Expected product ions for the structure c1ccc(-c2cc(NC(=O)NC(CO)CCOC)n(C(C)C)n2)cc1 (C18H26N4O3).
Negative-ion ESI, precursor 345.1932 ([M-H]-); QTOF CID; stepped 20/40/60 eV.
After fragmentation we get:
>30%: [144.0669 [C6H10NO3-] 158.0722 [C9H8N3-]]
5-30%: [200.1209 [C12H14N3-]]
Collision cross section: 204.2
